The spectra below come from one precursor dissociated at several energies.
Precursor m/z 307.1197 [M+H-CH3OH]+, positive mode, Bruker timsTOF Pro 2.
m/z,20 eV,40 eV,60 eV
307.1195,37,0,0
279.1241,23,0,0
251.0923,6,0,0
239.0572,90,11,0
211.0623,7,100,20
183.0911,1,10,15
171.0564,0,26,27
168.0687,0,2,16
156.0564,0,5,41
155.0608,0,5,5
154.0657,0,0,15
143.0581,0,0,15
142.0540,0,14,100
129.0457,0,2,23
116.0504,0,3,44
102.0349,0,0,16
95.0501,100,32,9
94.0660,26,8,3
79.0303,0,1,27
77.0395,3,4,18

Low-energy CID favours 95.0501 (C6H7O+), whereas high-energy CID favours 142.0540 (C9H6N2+).
{"fragments": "279.1241 C16H15N4O+, 239.0572 C12H7N4O2+, 211.0623 C11H7N4O+, 183.0911 C12H11N2+, 171.0564 C10H7N2O+, 168.0687 C11H8N2+, 142.0540 C9H6N2+, 129.0457 C8H5N2+", "formula": "C18H18N4O3", "smiles": "c1cnc(Oc2ccc(-c3noc(C(C)(OC)C4CC4)n3)cc2)nc1"}
